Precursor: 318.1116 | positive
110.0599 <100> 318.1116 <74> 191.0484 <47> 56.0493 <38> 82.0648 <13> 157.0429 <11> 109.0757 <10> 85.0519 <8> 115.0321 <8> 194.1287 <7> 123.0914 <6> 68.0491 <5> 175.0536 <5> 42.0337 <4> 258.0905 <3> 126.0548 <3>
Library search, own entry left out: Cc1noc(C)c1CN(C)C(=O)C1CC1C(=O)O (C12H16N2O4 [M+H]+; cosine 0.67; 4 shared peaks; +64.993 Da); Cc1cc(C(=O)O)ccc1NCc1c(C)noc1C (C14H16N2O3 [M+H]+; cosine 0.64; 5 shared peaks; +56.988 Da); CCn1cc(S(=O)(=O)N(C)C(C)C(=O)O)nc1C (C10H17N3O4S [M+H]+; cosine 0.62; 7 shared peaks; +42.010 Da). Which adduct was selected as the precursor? [M+H]+. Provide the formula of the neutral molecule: C12H19N3O5S. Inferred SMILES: CCn1cc(S(=O)(=O)N2CCOC(CC(=O)O)C2)nc1C. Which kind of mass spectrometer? Orbitrap ID-X. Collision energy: NCE 20/30/60 merged.
